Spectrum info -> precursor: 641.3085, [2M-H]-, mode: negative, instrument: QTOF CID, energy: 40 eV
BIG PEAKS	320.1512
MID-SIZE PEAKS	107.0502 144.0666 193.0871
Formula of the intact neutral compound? C17H23NO5. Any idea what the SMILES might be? Cc1cccc(OCCCC(=O)N2CCOC(CC(=O)O)C2)c1.
